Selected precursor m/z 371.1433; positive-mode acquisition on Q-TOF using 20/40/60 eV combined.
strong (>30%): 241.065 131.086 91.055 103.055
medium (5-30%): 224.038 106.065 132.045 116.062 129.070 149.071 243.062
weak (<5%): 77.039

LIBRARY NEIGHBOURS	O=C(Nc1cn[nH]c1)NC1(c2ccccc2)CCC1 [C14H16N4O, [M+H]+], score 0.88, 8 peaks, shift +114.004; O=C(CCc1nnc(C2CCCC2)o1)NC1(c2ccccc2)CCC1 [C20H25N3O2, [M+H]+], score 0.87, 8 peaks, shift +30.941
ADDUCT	[M+H]+
FORMULA	C20H22N2O3S
FRAGMENTS	224.038 C10H10NO3S+, 132.045 C8H6NO+, 131.086 C10H11+, 129.070 C10H9+, 116.062 C9H8+, 106.065 C7H8N+, 103.055 C8H7+, 91.055 C7H7+
DIAGNOSTIC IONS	77.039 = phenyl
SMILES	O=C(NC1(c2ccccc2)CCC1)c1ccc(N2CCCS2(=O)=O)cc1
